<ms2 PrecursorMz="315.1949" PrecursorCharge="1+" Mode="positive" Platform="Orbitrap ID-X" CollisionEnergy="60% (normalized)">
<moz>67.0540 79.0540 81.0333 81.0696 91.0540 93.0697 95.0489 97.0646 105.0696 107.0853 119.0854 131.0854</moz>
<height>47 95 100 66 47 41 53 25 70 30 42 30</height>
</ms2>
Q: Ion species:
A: [M+H-H2O]+
Q: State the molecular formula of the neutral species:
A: C20H28O4
Q: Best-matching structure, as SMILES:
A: CC1CC(O)C2(C)C(C(=O)O)=CCCC2C1(C)CCc1ccoc1
Q: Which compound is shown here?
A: 5-[2-(FURAN-3-YL)ETHYL]-8-HYDROXY-5,6,8A-TRIMETHYL-3,4,4A,6,7,8-HEXAHYDRONAPHTHALENE-1-CARBOXYLIC ACID
